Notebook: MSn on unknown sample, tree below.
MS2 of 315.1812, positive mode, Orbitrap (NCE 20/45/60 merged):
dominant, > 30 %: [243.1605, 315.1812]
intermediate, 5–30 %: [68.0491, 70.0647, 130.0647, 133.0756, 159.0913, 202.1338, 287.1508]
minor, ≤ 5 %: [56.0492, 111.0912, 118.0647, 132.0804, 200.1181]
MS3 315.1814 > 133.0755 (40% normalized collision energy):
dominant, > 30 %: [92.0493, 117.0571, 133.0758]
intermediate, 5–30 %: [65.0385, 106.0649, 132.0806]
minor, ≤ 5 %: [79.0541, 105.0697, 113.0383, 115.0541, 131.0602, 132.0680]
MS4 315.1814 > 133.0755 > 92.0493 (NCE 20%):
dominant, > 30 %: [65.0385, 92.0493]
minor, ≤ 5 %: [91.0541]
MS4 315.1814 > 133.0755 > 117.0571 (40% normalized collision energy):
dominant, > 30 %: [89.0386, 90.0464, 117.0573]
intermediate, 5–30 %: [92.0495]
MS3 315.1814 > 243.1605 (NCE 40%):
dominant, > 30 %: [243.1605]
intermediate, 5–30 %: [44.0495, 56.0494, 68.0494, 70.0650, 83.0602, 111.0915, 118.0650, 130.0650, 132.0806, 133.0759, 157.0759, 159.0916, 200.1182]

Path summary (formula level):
C17H23N4O2+ -(C9H14N2O2)-> C8H9N2+ -(C2H3N)-> C6H6N+
C17H23N4O2+ -(C9H14N2O2)-> C8H9N2+ -(H2N)-> C8H7N+
C17H23N4O2+ -(C3H4O2)-> C14H19N4+
ADDUCT	[M+H]+
FORMULA	C17H22N4O2
SMILES	CCOC(=O)N1CCN(c2cc(C)nn2-c2ccccc2)CC1
NAME	Ethyl 4-(3-methyl-1-phenyl-1H-pyrazol-5-yl)piperazine-1-carboxylate
